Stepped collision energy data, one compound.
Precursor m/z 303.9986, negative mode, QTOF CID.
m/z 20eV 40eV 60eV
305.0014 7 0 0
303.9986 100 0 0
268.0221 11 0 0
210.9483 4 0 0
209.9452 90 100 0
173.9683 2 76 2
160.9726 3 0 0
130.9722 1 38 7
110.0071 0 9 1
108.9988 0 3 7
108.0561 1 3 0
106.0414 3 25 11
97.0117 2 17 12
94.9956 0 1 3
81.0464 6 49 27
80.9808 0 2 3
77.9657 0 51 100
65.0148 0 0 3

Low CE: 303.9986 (C10H11ClN3O2S2-) most intense. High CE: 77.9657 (NO2S-) most intense.
Q: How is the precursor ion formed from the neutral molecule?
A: [M-H]-
Q: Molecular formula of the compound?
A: C10H12ClN3O2S2
Q: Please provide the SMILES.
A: Cc1cc(S(=O)(=O)NCc2c[nH]nc2C)sc1Cl
